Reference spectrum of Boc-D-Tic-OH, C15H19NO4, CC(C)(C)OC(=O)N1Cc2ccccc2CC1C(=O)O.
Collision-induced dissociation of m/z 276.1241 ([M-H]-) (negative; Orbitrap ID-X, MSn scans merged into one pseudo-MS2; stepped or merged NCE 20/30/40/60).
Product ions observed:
Tall, > 30 %:
41.9984 115.0553 130.0660 158.0609 202.0499
Medium, 5–30 %:
131.0502 159.0445 276.1230
